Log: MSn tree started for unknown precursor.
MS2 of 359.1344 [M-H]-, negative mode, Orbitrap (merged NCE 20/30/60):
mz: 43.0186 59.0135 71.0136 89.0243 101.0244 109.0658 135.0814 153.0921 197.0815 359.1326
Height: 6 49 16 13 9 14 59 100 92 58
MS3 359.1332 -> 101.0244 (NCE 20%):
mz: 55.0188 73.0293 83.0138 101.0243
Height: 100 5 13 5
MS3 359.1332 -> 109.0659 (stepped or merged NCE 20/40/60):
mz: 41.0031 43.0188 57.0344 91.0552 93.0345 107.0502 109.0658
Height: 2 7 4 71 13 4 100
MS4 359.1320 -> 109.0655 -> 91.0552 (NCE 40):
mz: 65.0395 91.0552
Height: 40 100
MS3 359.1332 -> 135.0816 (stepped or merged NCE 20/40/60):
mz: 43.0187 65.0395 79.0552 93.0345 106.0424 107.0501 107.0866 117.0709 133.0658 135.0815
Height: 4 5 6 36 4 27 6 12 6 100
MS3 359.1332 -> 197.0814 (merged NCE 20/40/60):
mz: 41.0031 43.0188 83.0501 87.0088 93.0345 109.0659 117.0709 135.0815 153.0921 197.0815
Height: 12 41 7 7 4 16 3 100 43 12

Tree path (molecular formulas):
C16H23O9- -(C12H18O6)-> C4H5O3-
C16H23O9- -(C9H14O8)-> C7H9O- -(H2O)-> C7H7-
C16H23O9- -(C7H12O8)-> C9H11O-
C16H23O9- -(C6H10O5)-> C10H13O4-
1. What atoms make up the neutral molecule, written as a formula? C16H24O9
2. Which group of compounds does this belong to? Prenol lipids / Terpene glycosides
3. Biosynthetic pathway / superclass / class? Terpenoids > Monoterpenoids
4. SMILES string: CC1CCC2C(C(=O)O)=COC(OC3OC(CO)C(O)C(O)C3O)C12
